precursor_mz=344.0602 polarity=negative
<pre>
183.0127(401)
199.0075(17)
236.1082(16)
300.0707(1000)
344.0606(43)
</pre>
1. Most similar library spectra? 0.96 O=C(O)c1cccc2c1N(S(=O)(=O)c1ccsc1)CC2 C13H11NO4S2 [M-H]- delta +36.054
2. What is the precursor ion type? [M-H]-
3. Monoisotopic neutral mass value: 345.0671
4. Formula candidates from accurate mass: C17H15NO5S (+1.1 ppm), C10H9F6N5O2 (+4.2 ppm), C13H9ClFN9 (+6.2 ppm), C9H20ClN5O3S2 (-6.2 ppm); 92 CHNOPSFCl formulas within 10 ppm
5. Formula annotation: C17H15NO5S
6. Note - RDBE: 11
7. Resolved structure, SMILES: O=C(O)c1cccc2c1N(S(=O)(=O)c1ccc3c(c1)CCO3)CC2
8. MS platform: Bruker timsTOF Pro 2
9. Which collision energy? 20 eV
10. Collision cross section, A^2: 171.6
